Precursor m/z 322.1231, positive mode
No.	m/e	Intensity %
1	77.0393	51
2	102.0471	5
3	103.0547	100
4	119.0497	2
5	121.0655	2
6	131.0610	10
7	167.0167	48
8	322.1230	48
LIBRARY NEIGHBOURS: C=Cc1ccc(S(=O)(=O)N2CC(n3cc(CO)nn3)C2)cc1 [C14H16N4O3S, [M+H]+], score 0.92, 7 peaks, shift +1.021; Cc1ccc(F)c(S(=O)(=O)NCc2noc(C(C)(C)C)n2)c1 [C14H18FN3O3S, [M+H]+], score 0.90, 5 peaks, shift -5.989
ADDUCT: [M+H]+
FORMULA: C15H19N3O3S
PRECURSOR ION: C15H20N3O3S+
SMILES: c1cc(S(=O)(=O)Nc2nnc(CCC(C)C)o2)ccc1C=C
INSTRUMENT: Bruker timsTOF Pro 2
COLLISION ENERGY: stepped 20/40/60 eV
CCS: 180.5
